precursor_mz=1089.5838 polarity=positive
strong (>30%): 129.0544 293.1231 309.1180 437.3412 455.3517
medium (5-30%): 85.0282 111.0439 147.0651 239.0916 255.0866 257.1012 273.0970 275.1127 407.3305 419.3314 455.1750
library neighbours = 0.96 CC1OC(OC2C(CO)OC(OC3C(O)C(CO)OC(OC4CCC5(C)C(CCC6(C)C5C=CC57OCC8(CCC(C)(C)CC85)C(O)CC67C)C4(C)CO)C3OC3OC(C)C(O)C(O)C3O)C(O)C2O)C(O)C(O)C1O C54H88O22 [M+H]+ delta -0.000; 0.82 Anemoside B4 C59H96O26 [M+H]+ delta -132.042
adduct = [M+H]+
neutral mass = 1088.5767
formula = C54H88O22
fragments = 455.1750 C18H31O13+; 147.0651 C6H11O4+; 129.0544 C6H9O3+; 111.0439 C6H7O2+; 85.0282 C4H5O2+
groups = alcohol, glycoside
smiles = CC1OC(OC2C(OC3CCC4(C)C(CCC5(C)C4C=CC46OCC7(CCC(C)(C)CC74)C(OC4OC(C)C(O)C(O)C4O)CC56C)C3(C)CO)OC(CO)C(O)C2OC2OC(CO)C(O)C(O)C2O)C(O)C(O)C1O
instrument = Orbitrap ID-X
collision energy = 15% (normalized)
